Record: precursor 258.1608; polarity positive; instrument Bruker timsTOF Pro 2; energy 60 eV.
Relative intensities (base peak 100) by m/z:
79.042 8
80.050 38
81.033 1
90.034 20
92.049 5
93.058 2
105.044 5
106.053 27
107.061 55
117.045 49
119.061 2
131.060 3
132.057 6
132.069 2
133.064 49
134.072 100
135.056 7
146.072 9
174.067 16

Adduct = [M+H]+
Formula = C15H19N3O
Smiles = c1cc(NC(=O)CC2CCCCC2)cc2[nH]cnc12
